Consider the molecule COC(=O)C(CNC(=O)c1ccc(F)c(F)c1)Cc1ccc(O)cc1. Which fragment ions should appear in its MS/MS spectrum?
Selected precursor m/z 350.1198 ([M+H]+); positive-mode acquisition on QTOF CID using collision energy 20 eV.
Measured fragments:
107.050 / 56 = C7H7O+; 133.065 / 48; 141.015 / 31 = C7H3F2O+; 158.042 / 55 = C7H6F2NO+; 161.060 / 1000 = C10H9O2+; 212.052 / 24 = C10H8F2NO2+; 290.099 / 24 = C16H14F2NO2+; 318.094 / 299 = C17H14F2NO3+
CCS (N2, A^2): 173.9
